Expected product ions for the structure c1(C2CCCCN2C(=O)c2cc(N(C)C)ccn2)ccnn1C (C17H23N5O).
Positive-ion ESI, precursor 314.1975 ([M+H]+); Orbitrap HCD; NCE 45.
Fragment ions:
mz = { 67.054, 93.057, 94.065, 95.060, 108.080, 121.076, 139.086, 148.087, 149.107, 167.081, 296.187, 314.197 };
relInt = { 2, 2, 4, 10, 3, 11, 100, 2, 27, 4, 4, 4 };
assignment = ["C5H7+", "C6H7N+", "C6H8N+", "C5H7N2+", "C7H10N+", "C7H9N2+", "", "C8H10N3+", "C9H13N2+", "", "C17H22N5+", "C17H24N5O+"]
